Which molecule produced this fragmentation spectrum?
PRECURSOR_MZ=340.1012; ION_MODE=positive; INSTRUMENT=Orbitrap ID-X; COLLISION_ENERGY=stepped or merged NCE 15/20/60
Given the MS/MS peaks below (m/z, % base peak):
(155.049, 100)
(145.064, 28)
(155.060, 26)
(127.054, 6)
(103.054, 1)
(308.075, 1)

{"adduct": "[M+H]+", "formula": "C19H17NO3S", "smiles": "CCc1cc(C(=O)OC)c(NC(=O)c2cccc3ccccc23)s1"}
